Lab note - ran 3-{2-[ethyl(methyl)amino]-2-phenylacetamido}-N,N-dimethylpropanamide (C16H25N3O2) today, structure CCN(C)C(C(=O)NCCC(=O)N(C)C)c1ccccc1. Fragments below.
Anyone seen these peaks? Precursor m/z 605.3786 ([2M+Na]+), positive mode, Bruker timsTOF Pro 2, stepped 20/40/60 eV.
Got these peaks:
mz,intensity
149.0702,2
176.0818,8
256.1344,4
314.1842,100
Ion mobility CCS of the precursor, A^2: 245.4
